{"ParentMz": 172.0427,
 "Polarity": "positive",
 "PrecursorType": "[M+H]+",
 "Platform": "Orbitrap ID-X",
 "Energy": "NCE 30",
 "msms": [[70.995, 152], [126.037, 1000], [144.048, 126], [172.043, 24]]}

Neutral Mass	171.0354
Formula	C7H9NO2S
Fragments	144.048 C6H10NOS+, 126.037 C6H8NS+
Smiles	c1(CC)nc(CC(=O)O)cs1
